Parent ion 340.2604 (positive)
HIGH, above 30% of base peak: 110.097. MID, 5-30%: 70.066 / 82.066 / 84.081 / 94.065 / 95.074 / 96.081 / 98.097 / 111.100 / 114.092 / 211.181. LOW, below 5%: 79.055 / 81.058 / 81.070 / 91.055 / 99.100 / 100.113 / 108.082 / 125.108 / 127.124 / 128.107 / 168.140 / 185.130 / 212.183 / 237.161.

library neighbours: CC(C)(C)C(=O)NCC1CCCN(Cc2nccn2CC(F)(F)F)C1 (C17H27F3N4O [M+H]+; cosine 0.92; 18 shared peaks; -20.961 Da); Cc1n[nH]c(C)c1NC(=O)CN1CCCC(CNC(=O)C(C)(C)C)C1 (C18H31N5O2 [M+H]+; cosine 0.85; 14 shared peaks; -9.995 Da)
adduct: [M+H]+
formula: C18H33N3O3
fragments: 211.181 C12H23N2O+, 114.092 C6H12NO+, 110.097 C7H12N+, 98.097 C6H12N+, 96.081 C6H10N+, 95.074 C6H9N+, 94.065 C6H8N+, 84.081 C5H10N+
smiles: CC(C)(C)C(=O)NCC1CCCN(CC(=O)NC2CCOCC2)C1
instrument: Bruker timsTOF Pro 2
collision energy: 60 eV
ccs: 190.6
